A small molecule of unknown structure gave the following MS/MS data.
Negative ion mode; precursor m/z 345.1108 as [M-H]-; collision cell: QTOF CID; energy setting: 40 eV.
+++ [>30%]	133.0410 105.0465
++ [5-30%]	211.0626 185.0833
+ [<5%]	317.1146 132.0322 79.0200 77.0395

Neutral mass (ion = [M-H]-): 345.1108 + 1.0073 = 346.1181 Da.
Formula: C18H14N6O2, +0.7 ppm, RDBE 15 (one of 87 candidates at 10 ppm).
Fragment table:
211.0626 C11H7N4O-, loss of C7H6N2O
185.0833 C10H9N4-, loss of C8H4N2O2
133.0410 C7H5N2O-, loss of C11H8N4O
105.0465 C6H5N2-, loss of C12H8N4O2
Structural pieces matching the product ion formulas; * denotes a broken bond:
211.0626 *C(=O)Nc1ccc(Nc2ncccn2)cc1
185.0833 *Nc1ccc(Nc2ncccn2)cc1
133.0410 *c1cn[nH]c1-c1ccco1
105.0465 *Nc1ccc(N*)cc1
With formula C18H14N6O2, the structure that explains the spectrum is O=C(Nc1ccc(Nc2ncccn2)cc1)c1cn[nH]c1-c1ccco1.
